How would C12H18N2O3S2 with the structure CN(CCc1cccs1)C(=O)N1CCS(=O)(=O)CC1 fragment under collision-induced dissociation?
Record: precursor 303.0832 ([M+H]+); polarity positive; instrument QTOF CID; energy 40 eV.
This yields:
strong (>30%): 111.0264 [C6H7S+]
medium (5-30%): 77.0387 125.0060 133.9906 [C3H4NO3S+] 162.0219 [C5H8NO3S+] 168.0484 [C8H10NOS+]
weak (<5%): 70.0291 [C3H4NO+] 113.0223
CCS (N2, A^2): 162.4
